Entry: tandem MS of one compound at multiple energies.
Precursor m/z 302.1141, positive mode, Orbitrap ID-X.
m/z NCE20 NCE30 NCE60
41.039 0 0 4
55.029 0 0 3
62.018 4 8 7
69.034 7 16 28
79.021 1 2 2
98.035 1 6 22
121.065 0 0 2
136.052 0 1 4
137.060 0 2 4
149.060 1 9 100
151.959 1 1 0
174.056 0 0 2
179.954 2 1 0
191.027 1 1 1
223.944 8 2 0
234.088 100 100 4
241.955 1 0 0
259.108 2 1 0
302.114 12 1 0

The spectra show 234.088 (C11H12N3O3+) as the strongest signal at low energy, with 149.060 (C9H9O2+) taking its place at high energy.
adduct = [M+H]+
fragments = 234.088 C11H12N3O3+; 149.060 C9H9O2+; 98.035 C3H4N3O+; 69.034 C4H5O+
formula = C15H15N3O4
smiles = O=C(Nc1nnc(Cc2ccc3c(c2)OCCO3)o1)C1CC1
